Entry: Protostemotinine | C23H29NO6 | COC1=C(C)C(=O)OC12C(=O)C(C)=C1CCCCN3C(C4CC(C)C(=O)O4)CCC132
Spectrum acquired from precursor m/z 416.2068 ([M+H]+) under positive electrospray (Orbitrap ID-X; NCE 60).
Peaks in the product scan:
• 99.0441 23 (C5H7O2+)
• 134.0965 30 (C9H12N+)
• 136.1122 32 (C9H14N+)
• 162.1279 85 (C11H16N+)
• 164.1072 20 (C10H14NO+)
• 174.1280 100 (C12H16N+)
• 190.1229 91 (C12H16NO+)
• 200.1072 27 (C13H14NO+)
• 272.1650 30 (C17H22NO2+)
• 288.1599 40 (C17H22NO3+)
• 289.1678 73 (C17H23NO3+)
• 342.1702 23 (C20H24NO4+)
